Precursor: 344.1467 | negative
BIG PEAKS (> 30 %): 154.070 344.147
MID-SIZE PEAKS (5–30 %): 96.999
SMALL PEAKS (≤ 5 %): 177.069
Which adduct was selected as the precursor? [M-H]-. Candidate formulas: C15H27N3O2S2 (-1.4 ppm), C17H22F3NO3 (-3.5 ppm), C13H28ClNO7 (-4.2 ppm), C14H23F4NO4 (-6.8 ppm); 53 CHNOPSFCl formulas within 10 ppm. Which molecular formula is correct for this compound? C15H27N3O2S2. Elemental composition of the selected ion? C15H26N3O2S2-. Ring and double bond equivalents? 4. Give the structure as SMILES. CC1CCCN(S(=O)(=O)NCCc2nc(C(C)(C)C)cs2)C1. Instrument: Bruker timsTOF Pro 2. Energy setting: stepped 20/40/60 eV. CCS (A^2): 190.8.
